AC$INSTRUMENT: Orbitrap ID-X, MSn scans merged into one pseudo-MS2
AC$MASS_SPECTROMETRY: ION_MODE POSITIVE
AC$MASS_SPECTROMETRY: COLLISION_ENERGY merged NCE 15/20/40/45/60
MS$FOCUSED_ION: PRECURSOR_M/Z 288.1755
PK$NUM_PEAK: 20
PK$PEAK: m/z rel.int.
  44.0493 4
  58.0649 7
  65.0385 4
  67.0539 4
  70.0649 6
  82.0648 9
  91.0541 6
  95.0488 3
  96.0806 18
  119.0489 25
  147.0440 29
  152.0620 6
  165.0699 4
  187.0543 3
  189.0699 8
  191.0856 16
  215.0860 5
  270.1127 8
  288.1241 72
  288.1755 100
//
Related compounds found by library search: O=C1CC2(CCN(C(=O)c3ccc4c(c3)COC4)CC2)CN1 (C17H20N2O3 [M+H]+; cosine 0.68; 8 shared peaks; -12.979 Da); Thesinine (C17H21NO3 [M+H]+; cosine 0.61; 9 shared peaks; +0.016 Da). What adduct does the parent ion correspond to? [M+H]+. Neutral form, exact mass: 287.1674. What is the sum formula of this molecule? C21H21N. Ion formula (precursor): C21H22N+. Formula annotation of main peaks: 191.0856 C15H11+, 96.0806 C6H10N+, 82.0648 C5H8N+. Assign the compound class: Benzenoids / Dibenzocycloheptenes. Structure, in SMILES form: CN1CCC(=C2c3ccccc3C=Cc3ccccc32)CC1. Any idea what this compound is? Cyproheptadine.
